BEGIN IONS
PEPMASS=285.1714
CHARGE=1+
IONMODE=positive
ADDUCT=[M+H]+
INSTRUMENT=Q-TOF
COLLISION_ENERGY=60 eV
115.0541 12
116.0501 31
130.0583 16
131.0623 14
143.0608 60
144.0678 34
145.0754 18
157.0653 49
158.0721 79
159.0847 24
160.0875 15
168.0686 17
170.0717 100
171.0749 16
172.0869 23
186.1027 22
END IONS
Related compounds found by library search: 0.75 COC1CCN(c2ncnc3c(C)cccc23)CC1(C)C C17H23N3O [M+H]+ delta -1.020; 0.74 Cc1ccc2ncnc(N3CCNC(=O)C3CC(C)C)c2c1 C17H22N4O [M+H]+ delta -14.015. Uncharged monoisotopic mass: 284.1637. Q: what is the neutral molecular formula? C16H20N4O. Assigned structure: CCCC1C(=O)NCCN1c1ncnc2cccc(C)c12.
